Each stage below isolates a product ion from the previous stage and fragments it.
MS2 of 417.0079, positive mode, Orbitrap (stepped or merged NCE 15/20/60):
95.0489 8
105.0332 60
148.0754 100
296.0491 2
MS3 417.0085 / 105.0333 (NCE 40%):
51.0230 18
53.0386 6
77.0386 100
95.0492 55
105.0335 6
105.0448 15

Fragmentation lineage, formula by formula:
C16H15Cl2N2O5S+, minus C9H10Cl2N2O4S gives C7H5O+
Q: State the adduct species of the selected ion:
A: [M+H]+
Q: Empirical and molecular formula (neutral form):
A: C16H14Cl2N2O5S
Q: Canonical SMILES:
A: NS(=O)(=O)c1cc(C(=O)OCCNC(=O)c2ccccc2)c(Cl)cc1Cl
